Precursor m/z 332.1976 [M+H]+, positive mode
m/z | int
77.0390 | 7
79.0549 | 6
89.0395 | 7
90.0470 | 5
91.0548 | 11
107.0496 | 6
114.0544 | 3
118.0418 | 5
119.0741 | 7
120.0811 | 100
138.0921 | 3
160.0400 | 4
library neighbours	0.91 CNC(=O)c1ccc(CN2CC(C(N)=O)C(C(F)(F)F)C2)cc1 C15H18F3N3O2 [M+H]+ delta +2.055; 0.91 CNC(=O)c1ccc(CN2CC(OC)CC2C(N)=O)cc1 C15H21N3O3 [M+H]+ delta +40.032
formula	C18H25N3O3
smiles	CNC(=O)c1ccc(CNC(=O)N2CCC3(CCCOC3)C2)cc1
instrument	Bruker timsTOF Pro 2
collision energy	60 eV
ccs	182.7
